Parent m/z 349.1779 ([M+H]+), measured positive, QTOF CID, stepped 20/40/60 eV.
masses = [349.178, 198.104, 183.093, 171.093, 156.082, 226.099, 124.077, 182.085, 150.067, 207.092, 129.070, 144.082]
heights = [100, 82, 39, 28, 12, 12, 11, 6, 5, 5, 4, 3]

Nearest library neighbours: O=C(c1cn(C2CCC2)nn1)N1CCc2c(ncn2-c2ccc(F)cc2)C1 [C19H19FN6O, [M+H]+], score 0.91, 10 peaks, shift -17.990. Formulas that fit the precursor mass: C12H26F2N2O7 (-0.5 ppm), C19H20N6O (+2.2 ppm), C11H24N8O3S (+4.1 ppm); 54 CHNOPSFCl formulas within 10 ppm. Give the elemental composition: C19H20N6O. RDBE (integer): 13. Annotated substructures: amide, benzene ring, imidazole. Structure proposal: O=C(c1cn(C2CCC2)nn1)N1CCc2c(ncn2-c2ccccc2)C1.
